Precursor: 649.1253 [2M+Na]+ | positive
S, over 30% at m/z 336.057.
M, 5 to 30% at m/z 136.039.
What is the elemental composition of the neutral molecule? C13H10F3N3O3
Count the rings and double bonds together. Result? 9
Best-matching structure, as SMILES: O=C(Cn1ccccc1=O)Nc1cc(C(F)(F)F)c[nH]c1=O
Which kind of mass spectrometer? Bruker timsTOF Pro 2
CE: 60 eV
Collision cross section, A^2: 278.2
